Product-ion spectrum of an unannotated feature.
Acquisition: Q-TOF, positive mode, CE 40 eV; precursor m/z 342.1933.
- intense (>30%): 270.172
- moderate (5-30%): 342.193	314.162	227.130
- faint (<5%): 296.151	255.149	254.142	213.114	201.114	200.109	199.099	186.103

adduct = [M+H]+
formula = C18H23N5O2
name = ethyl 4-[5,6-dimethyl-2-(pyridin-4-yl)pyrimidin-4-yl]piperazine-1-carboxylate
smiles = CCOC(=O)N1CCN(c2nc(-c3ccncc3)nc(C)c2C)CC1
